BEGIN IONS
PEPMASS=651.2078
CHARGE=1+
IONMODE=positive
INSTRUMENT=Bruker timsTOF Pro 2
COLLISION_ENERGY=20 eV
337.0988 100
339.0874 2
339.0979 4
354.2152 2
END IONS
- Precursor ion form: [2M+Na]+
- What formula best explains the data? C17H18N2O2S
